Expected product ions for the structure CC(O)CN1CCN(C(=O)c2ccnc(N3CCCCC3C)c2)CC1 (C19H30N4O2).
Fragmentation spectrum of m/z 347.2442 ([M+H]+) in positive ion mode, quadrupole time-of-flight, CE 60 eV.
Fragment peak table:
78.0337 <79> C5H4N+
93.0448 <63> C5H5N2+
95.0604 <39> C5H7N2+
98.0968 <41> C6H12N+
107.0604 <49> C6H7N2+
119.0607 <49> C7H7N2+
121.0400 <95> C6H5N2O+
133.0402 <100> C7H5N2O+
147.0929 <55> C9H11N2+
148.1126 <78>
175.1228 <56> C11H15N2+
176.0826 <47> C9H10N3O+
CCS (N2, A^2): 197.3
